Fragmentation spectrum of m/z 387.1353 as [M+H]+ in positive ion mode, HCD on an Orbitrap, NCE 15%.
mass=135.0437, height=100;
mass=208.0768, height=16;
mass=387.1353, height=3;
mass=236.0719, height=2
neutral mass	386.1278
formula	C20H19FN2O5
fragments	208.0768 C11H11FNO2+, 135.0437 C8H7O2+
rdbe	12
smiles	COC(=O)N1CCc2ccc(F)cc2C1C(=O)NCc1ccc2c(c1)OCO2
